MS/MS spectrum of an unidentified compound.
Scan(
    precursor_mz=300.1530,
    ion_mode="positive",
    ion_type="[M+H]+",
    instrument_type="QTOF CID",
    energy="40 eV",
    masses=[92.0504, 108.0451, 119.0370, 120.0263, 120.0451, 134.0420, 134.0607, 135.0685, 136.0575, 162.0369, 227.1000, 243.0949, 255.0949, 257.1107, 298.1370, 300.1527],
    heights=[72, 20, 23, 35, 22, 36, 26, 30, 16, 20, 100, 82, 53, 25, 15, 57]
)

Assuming [M+H]+, subtracting the adduct gives 300.1530 - 1.0073 = 299.1457 Da for the neutral.
Neutral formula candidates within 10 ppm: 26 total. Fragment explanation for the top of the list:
C9H17N9O3 +1.0 ppm, 94%
C14H19F2N3O2 +4.0 ppm, 100%
C9H20ClF2N7 +6.8 ppm, 72%
C17H18FN3O +7.8 ppm, 85%
C7H16F3N9O +9.1 ppm, 77%
Top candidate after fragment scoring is C14H19F2N3O2 at +4.0 ppm with RDBE 6.
Can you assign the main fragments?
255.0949 C12H13F2N2O2+, loss of dimethylamine or ethylamine (C2H7N)
243.0949 C11H13F2N2O2+, loss of C3H7N
227.1000 C11H13F2N2O+, loss of C3H7NO
134.0420 C5H6F2NO+, loss of C9H14N2O
120.0263 C4H4F2NO+, loss of C10H16N2O
ID: CN(C)Cc1ccc(C(=O)N2CCOCC(F)(F)C2)cn1  FORMULA: C14H19F2N3O2
